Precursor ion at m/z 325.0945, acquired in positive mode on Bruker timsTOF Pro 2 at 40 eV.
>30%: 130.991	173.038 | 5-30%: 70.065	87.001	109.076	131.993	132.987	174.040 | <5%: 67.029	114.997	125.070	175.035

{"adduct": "[M+H]+", "neutral_mass": "324.0868", "precursor_ion": "C11H16F3N4O2S+", "fragments": "173.038 C6H9N2O2S+; 130.991 C3H3N2O2S+; 109.076 C6H9N2+", "formula": "C11H15F3N4O2S", "rdbe": "5", "groups": "nitrile; sulfonamide; imidazole; trifluoromethyl", "smiles": "CC(C)n1cnc(S(=O)(=O)N(CCC#N)CC(F)(F)F)c1", "name": "N-(2-cyanoethyl)-1-(propan-2-yl)-N-(2,2,2-trifluoroethyl)-1H-imidazole-4-sulfonamide"}
